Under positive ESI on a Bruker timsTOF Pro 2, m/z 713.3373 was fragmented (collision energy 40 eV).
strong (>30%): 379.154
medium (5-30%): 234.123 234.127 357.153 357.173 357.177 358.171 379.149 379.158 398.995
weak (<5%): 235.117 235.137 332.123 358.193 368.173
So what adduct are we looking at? [2M+H]+
Neutral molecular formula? C19H21FN4O2
Major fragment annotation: 357.173 C19H22FN4O2+; 234.123 C12H16N3O2+
Write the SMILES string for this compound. O=C(Nc1cc(C2CCCC2)[nH]n1)C1CC(=O)N(c2ccccc2F)C1
